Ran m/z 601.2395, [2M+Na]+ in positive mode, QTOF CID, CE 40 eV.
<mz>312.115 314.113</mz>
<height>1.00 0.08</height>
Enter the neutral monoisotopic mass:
289.1249
Formula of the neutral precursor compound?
C15H19N3OS
Fragment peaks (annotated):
312.115 C15H19N3NaOS+
